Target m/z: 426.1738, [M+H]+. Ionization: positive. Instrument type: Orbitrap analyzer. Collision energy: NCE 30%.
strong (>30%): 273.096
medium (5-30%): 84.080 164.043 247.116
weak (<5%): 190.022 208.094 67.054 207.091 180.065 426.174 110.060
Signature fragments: 84.080 = tetrahydropyridinium (piperidine type). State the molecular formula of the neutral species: C19H22F3N5O3. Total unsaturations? 10. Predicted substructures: methoxy, urea, benzene ring, piperidine, pyrimidine, trifluoromethyl. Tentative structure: COc1ccc(NC(=O)N2CCC(Nc3cc(C(F)(F)F)ncn3)CC2)cc1OC.
